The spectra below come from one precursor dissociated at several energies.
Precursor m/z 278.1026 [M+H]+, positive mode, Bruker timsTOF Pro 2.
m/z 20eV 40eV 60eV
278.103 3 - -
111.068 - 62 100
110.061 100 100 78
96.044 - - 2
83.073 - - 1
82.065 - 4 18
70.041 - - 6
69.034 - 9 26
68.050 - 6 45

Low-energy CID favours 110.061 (C6H8NO+), whereas high-energy CID favours 111.068 (C6H9NO+).
Formula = C14H15NO5
Smiles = COc1cc(C(=O)O)ccc1OCc1nc(C)c(C)o1
